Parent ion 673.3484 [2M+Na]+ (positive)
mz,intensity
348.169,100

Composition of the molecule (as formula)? C19H23N3O2. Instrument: Bruker timsTOF Pro 2. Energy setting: 40 eV. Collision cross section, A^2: 252.4.
